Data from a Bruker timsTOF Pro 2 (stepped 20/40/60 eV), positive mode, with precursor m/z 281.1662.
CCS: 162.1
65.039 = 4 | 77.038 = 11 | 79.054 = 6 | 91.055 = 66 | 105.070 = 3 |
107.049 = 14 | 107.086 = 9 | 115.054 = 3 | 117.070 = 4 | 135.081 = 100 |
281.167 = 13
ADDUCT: [M+H]+
CANDIDATE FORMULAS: C15H21FN2O2 (+0.8 ppm), C12H22F2N2O3 (-3.3 ppm), C10H24N4O3S (+7.2 ppm), C13H20F4N2 (+9.5 ppm); 13 CHNOPSFCl formulas within 10 ppm
FORMULA: C15H21FN2O2
SMILES: CCOc1ccccc1CN(C)C(=O)C1(F)CCNC1
